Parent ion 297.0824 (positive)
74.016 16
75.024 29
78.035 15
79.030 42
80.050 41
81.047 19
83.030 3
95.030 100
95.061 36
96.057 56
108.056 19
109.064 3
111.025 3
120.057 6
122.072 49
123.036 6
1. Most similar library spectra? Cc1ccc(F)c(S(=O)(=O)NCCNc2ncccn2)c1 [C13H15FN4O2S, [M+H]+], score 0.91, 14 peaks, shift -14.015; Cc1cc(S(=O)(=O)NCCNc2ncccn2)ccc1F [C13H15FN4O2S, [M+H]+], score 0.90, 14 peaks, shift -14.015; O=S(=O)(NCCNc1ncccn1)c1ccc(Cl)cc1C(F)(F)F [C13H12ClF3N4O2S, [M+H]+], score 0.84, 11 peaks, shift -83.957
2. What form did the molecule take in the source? [M+H]+
3. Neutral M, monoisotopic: 296.0743
4. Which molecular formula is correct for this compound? C12H13FN4O2S
5. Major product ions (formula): 95.030 C6H4F+
6. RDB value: 8
7. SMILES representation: O=S(=O)(NCCNc1ncccn1)c1ccccc1F
8. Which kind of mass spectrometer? Bruker timsTOF Pro 2
9. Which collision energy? 60 eV
10. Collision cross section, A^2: 158.4
